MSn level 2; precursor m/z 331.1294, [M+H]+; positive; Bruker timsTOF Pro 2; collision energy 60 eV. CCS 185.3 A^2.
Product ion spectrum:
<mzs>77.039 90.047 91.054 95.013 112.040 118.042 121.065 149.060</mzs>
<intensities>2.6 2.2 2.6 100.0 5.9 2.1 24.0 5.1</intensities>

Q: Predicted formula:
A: C17H18N2O5
Q: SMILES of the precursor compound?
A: COC(=O)c1ccc(CNC(=O)CCNC(=O)c2ccco2)cc1
